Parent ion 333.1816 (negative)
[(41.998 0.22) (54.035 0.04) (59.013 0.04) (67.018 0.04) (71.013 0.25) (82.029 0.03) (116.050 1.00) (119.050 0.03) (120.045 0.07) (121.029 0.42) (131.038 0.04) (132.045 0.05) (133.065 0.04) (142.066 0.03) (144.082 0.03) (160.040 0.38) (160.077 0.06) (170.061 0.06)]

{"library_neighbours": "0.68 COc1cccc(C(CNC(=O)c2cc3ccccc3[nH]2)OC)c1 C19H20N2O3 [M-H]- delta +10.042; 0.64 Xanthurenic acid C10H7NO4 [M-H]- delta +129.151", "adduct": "[M-H]-", "neutral_mass": "334.1893", "formula": "C18H26N2O4", "fragments": "160.040 C9H6NO2-; 116.050 C8H6N-; 71.013 C3H3O2-", "smiles": "CCCN(CCC)C(=O)C(CCC(=O)O)NC(=O)c1ccccc1", "name": "proglumide", "instrument": "Orbitrap ID-X", "collision_energy": "NCE 60"}
